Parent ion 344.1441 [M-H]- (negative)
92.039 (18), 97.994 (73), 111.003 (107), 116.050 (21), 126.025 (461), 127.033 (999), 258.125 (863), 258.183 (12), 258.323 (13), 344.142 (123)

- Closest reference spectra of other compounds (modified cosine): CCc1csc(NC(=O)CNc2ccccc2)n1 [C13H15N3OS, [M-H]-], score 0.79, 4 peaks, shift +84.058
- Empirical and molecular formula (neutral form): C18H23N3O2S
- Assign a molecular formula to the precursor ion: C18H22N3O2S-
- Key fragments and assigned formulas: 127.033 C5H7N2S-; 126.025 C5H6N2S-; 111.003 C4H3N2S-; 97.994 C3H2N2S-
- Compound: N-(5-ethyl-1,3-thiazol-2-yl)-2-(4-hydroxypiperidin-1-yl)-2-phenylacetamide
- Any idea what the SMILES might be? CCc1cnc(NC(=O)C(c2ccccc2)N2CCC(O)CC2)s1
- Which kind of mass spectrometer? Bruker timsTOF Pro 2
- Energy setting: 40 eV
- CCS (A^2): 191.1
